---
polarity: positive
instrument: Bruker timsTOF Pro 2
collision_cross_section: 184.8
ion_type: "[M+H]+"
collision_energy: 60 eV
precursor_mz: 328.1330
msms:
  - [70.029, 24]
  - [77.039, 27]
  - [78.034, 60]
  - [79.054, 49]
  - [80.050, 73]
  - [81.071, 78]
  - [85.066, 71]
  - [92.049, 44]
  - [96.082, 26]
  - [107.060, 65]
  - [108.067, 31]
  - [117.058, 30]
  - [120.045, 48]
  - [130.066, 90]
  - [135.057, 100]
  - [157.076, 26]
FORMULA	C14H21N3O4S
GROUPS	amide; methoxy; sulfonamide; pyridine
SMILES	CNS(=O)(=O)c1ccc(C(=O)NC(C)C(OC)C2CC2)cn1
